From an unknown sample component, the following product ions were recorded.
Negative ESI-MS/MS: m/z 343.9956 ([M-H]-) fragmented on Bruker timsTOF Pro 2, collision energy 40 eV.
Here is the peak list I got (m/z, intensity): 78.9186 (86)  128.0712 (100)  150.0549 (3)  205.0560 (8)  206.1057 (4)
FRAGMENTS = 205.0560 C11H11NOS-; 128.0712 C6H10NO2-; 78.9186 Br-
DIAGNOSTIC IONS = 78.9186 = bromide
FORMULA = C13H16BrNO3S
GROUPS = carboxylic acid, amide, pyrrolidine, thiophene, aryl bromide
SMILES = C(=O)(O)C1(C)CCN(C(=O)C(C)c2ccc(Br)s2)C1
NAME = 1-[2-(5-bromothiophen-2-yl)propanoyl]-3-methylpyrrolidine-3-carboxylic acid
